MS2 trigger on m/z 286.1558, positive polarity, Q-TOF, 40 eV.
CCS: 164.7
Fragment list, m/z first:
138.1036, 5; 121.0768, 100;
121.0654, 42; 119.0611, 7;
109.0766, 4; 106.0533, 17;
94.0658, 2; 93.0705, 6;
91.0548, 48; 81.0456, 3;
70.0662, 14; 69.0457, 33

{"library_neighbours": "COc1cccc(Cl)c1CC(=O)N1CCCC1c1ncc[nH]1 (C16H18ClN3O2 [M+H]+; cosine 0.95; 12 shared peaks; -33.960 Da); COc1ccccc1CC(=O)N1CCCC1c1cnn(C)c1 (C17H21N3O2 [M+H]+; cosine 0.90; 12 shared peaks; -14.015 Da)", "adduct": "[M+H]+", "formula": "C16H19N3O2", "diagnostic_ions": "91.0548 = benzyl/tropylium; 70.0662 = pyrrolinium (proline/pyrrolidine immonium)", "smiles": "COc1ccccc1CC(=O)N1CCCC1c1ncc[nH]1", "name": "1-[2-(1H-imidazol-2-yl)pyrrolidin-1-yl]-2-(2-methoxyphenyl)ethan-1-one"}
